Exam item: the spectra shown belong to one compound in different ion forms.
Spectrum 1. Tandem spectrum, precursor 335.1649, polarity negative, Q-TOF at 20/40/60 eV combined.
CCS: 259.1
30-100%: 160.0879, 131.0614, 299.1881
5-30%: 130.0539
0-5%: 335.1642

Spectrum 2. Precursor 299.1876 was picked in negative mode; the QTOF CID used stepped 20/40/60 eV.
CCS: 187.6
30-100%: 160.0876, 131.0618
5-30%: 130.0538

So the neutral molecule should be 300.1955 from 335.1649 as [M+Cl]-, 300.1949 from 299.1876 as [M-H]-.
Formula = C17H24N4O
Fragments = from the [M+Cl]- precursor, 299.1881 C17H23N4O-, 160.0879 C9H10N3-, 131.0614 C8H7N2-, 130.0539 C8H6N2-
Smiles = CC1CCCCC1NC(=O)NCCc1nc2ccccc2[nH]1
Name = 3-[2-(1H-1,3-benzodiazol-2-yl)ethyl]-1-(2-methylcyclohexyl)urea
